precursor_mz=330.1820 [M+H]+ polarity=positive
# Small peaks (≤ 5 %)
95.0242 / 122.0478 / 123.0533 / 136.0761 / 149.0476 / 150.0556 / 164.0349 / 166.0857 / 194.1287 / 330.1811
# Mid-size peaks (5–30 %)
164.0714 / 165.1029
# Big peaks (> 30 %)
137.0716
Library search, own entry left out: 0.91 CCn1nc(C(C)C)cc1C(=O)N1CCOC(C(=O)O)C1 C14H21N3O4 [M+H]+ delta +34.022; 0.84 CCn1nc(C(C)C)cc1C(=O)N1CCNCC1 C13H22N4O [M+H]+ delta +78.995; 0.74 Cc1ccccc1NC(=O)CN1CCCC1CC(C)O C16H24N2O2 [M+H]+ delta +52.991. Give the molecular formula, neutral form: C18H23N3O3. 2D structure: CCn1nc(C(C)C)cc1C(=O)N1CCOc2ccc(OC)cc21. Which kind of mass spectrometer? Bruker timsTOF Pro 2. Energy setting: 40 eV. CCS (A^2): 176.2.
